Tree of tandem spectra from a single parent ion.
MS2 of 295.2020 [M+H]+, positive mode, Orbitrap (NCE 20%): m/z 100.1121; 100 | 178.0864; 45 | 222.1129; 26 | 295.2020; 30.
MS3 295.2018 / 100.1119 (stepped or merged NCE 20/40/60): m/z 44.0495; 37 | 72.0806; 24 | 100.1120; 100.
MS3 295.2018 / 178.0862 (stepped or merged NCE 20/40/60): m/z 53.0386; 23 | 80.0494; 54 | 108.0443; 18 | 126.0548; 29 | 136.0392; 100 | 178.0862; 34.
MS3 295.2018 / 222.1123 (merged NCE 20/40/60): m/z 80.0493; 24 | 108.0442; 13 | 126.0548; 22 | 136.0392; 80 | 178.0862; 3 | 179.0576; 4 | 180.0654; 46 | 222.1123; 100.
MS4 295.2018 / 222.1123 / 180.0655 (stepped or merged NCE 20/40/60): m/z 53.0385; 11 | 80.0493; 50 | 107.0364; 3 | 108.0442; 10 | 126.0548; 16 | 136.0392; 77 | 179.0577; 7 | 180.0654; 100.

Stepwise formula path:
C16H27N2O3+, minus C10H13NO3 gives C6H14N+
C16H27N2O3+, minus C6H15NO gives C10H12NO2+
C16H27N2O3+, minus C4H11N gives C12H16NO3+, minus C3H6 gives C9H10NO3+
State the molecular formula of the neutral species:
C16H26N2O3
What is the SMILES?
CCCOc1ccc(C(=O)OCCN(CC)CC)cc1N
Which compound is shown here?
proparacaine
